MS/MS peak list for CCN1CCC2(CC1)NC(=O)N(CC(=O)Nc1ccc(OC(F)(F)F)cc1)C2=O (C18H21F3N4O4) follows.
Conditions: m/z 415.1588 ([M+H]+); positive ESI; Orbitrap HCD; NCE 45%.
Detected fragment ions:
58.0651 7
110.0599 7
125.0708 2
126.0911 5
153.1020 68
167.1179 3
181.0972 6
182.1286 60
210.1236 100
238.1184 8
315.0951 5
415.1580 24
